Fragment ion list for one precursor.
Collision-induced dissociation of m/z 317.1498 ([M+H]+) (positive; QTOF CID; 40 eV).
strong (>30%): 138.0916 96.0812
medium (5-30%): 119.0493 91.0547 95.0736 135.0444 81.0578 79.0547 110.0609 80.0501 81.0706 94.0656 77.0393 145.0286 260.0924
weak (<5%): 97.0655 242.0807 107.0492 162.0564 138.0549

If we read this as [M+H]+, the neutral should be 317.1498 - 1.0073 = 316.1425 Da.
Note: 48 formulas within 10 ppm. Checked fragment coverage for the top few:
C17H20N2O4 +0.7 ppm, 100%
C12H21ClN6O2 +3.4 ppm, 98%
C11H21N6O3P +3.9 ppm, 98%
C10H17FN8O3 +5.6 ppm, 98%
C17H20N2O4 was retained as the molecular formula: +0.7 ppm, RDBE 9, best fragment agreement.
MS2 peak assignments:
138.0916 C8H12NO+, loss of C9H9NO3
135.0444 C8H7O2+, loss of C9H14N2O2
119.0493 C8H7O+, loss of C9H14N2O3
96.0812 C6H10N+, loss of C11H11NO4
95.0736 C6H9N+, loss of C11H12NO4
91.0547 C7H7+, loss of C10H14N2O4; benzyl/tropylium
81.0578 C5H7N+, loss of C12H14NO4
Structural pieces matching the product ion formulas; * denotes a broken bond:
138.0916 *C(CC)c1c(C)noc1C
135.0444 *Cc1ccc(C(=O)O)cc1
91.0547 *Cc1ccc(*)cc1
Taken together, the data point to CCC(NC(=O)Cc1ccc(C(=O)O)cc1)c1c(C)noc1C (C17H20N2O4).
